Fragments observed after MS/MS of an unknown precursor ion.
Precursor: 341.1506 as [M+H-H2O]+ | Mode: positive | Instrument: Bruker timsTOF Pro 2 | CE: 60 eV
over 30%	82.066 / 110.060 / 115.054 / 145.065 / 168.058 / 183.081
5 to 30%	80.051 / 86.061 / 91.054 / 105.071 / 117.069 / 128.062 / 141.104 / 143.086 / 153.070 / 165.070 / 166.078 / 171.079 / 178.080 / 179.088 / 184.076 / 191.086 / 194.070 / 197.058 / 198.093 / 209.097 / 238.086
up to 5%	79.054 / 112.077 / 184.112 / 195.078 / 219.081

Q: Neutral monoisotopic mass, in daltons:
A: 358.1529
Q: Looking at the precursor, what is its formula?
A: C19H21N2O4+
Q: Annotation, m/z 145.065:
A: C10H9O+
Q: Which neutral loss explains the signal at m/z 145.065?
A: C9H12N2O3
Q: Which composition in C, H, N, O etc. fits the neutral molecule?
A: C19H22N2O5
Q: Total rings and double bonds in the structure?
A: 10
Q: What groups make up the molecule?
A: carboxylic acid; amide; benzene ring; piperidine; furan
Q: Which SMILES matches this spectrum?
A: CNC(=O)C1CCC(C(=O)O)N(C(=O)Cc2coc3cc(C)ccc23)C1
